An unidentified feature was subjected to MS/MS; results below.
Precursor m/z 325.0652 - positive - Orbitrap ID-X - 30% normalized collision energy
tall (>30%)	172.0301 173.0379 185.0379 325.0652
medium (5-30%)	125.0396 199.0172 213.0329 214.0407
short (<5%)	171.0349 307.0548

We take [M+H]+, so the intact neutral weighs 325.0652 - 1.0073 = 324.0579 Da.
Elemental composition C14H13FN2O4S (-0.3 ppm, RDBE 9), picked from 45 formulas within 5 ppm.
Proposed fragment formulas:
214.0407 C8H10N2O3S+, loss of C6H4FO
199.0172 C7H7N2O3S+, loss of C7H7FO
185.0379 C7H9N2O2S+, loss of C7H5FO2
173.0379 C6H9N2O2S+, loss of C8H5FO2
172.0301 C6H8N2O2S+, loss of C8H6FO2
Bond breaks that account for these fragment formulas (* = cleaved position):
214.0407 *CC(=O)Nc1nc(C)c(C(=O)OC)s1
199.0172 *C(=O)Nc1nc(C)c(C(=O)OC)s1
185.0379 *CC(=O)Nc1nc(C)c(C(*)=O)s1
173.0379 *Nc1nc(C)c(C(=O)OC)s1
Verdict: COC(=O)c1sc(NC(=O)COc2ccccc2F)nc1C (formula C14H13FN2O4S).
